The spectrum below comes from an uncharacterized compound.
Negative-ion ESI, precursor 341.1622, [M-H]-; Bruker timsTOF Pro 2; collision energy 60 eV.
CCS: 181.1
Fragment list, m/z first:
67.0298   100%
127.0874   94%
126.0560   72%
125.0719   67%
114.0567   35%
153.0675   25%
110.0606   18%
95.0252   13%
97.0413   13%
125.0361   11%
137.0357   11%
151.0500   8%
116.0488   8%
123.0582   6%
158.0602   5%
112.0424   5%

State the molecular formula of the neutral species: C18H22N4O3. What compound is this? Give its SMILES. O=C(CN1CCCC1C(=O)O)NCc1ccccc1Cn1cccn1.
